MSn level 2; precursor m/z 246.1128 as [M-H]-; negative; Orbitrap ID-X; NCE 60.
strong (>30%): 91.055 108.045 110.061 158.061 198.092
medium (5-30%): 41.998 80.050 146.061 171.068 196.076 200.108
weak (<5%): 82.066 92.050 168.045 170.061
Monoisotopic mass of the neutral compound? 247.1208. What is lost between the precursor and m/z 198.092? CH4O2. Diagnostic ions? 41.998 = cyanate. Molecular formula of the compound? C14H17NO3. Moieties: carboxylic acid, amide, benzene ring, piperidine. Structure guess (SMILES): Cc1cccc(C(=O)N2CCCCC2C(=O)O)c1. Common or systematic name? 1-(3-METHYLBENZOYL)PIPERIDINE-2-CARBOXYLIC ACID.
